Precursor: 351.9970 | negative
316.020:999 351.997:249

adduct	[M+Cl]-
formula	C13H12BrN5
smiles	Cc1nnc2ccc(NCc3ccc(Br)cc3)nn12
name	N-[(4-bromophenyl)methyl]-3-methyl-[1,2,4]triazolo[4,3-b]pyridazin-6-amine
instrument	Orbitrap ID-X
collision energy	NCE 15%
